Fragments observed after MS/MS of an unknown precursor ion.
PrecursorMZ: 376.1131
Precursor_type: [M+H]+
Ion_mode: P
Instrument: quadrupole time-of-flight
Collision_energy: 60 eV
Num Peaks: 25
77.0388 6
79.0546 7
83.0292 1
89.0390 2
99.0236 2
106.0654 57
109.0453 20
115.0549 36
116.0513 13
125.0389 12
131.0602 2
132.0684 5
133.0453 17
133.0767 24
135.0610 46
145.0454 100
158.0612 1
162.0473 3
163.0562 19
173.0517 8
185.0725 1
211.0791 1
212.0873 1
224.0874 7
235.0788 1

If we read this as [M+H]+, the neutral should be 376.1131 - 1.0073 = 375.1058 Da.
Accurate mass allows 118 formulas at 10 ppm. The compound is C18H18FN3O3S (+1.4 ppm, 11 rings plus double bonds).
Interpretation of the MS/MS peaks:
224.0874 C15H11FN+, loss of C3H8N2O3S
163.0562 C10H8FO+, loss of C8H11N3O2S
145.0454 C10H6F+, loss of C8H13N3O3S
135.0610 C9H8F+, loss of C9H11N3O3S
133.0453 C9H6F+, loss of C9H13N3O3S
125.0389 C10H5+, loss of C8H14FN3O3S
109.0453 C7H6F+, loss of C11H13N3O3S; fluorobenzyl
106.0654 C7H8N+, loss of C11H11FN2O3S
79.0546 C6H7+, loss of C12H12FN3O3S
Answer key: 2-(2-fluorophenyl)-N-(1-sulfamoyl-2,3-dihydro-1H-indol-6-yl)cyclopropane-1-carboxamide (C18H18FN3O3S); SMILES NS(=O)(=O)N1CCc2ccc(NC(=O)C3CC3c3ccccc3F)cc21
